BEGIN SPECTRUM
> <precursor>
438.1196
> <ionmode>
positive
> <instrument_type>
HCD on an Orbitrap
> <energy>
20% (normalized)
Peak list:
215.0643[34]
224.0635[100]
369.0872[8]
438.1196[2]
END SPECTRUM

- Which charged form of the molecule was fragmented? [M+H]+
- MolecularFormula: C22H17F2N5OS
- What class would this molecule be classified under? Phenylpropanes
- Best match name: Ravuconazole
- Write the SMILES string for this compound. CC(c1nc(-c2ccc(C#N)cc2)cs1)C(O)(Cn1cncn1)c1ccc(F)cc1F
